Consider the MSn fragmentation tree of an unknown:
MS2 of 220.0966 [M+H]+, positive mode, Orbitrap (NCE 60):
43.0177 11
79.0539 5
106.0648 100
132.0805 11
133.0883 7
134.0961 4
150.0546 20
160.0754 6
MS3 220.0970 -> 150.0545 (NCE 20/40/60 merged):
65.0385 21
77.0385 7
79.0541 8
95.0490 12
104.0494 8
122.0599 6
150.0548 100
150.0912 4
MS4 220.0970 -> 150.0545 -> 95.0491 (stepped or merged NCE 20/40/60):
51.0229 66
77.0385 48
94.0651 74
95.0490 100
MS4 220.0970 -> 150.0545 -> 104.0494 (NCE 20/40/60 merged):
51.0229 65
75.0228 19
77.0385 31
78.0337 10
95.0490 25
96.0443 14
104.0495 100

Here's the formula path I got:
C12H14NO3+ -(C4H6O)-> C8H8NO2+ -(C2HNO)-> C6H7O+
C12H14NO3+ -(C4H6O)-> C8H8NO2+ -(CH2O2)-> C7H6N+
1. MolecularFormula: C12H13NO3
2. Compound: 1-acetyl-1,2,3,4-tetrahydroquinoline-6-carboxylic acid
3. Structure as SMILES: CC(=O)N1CCCc2cc(C(=O)O)ccc21
